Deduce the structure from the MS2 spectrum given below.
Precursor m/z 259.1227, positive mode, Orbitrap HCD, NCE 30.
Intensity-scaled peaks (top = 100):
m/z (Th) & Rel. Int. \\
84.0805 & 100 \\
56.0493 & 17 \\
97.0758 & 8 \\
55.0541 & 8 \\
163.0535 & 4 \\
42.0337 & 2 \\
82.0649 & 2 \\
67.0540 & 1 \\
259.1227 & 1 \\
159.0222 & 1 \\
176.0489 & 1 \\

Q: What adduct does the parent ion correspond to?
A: [M+H]+
Q: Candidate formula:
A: C10H18N4O2S
Q: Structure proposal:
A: Cc1c(S(=O)(=O)NC2CCNCC2)cnn1C
